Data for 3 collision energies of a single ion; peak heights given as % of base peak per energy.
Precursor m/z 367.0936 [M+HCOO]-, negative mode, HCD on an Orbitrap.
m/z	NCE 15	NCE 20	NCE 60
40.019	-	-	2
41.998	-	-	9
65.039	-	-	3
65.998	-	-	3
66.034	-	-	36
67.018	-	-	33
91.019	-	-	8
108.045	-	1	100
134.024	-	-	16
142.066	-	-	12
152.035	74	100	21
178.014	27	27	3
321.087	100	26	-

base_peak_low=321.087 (C18H13N2O4-); base_peak_high=108.045 (C6H6NO-)
Fragments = 321.087 C18H13N2O4-, 178.014 C8H4NO4-, 152.035 C7H6NO3-, 142.066 C10H8N-, 134.024 C7H4NO2-, 108.045 C6H6NO-
Formula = C18H14N2O4
Name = FzM1.8
Smiles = O=C(Nc1cc(O)cc(C(=O)O)c1)Nc1ccc2ccccc2c1
